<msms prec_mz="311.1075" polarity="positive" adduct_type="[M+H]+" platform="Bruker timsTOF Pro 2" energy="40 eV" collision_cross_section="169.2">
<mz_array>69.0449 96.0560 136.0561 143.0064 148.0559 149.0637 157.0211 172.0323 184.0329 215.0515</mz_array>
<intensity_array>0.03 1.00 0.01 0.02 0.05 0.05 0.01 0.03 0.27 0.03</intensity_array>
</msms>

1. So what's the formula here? C14H16ClFN4O
2. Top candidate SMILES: Cn1ncc(CN2CCOC(c3ccc(F)cc3Cl)C2)n1
